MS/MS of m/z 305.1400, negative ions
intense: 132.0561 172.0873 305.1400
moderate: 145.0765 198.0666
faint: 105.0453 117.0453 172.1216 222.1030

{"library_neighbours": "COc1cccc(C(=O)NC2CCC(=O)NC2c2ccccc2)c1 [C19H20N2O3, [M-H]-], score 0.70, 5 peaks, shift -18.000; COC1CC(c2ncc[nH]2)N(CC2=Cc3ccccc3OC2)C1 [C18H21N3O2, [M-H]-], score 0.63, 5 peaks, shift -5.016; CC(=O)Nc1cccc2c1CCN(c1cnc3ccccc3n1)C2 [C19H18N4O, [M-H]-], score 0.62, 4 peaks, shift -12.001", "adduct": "[M-H]-", "formula": "C18H18N4O", "smiles": "c1nc(NC2CCC(=O)NC2c2ccccc2)cc(C)c1C#N", "instrument": "Orbitrap ID-X", "collision_energy": "NCE 30%"}
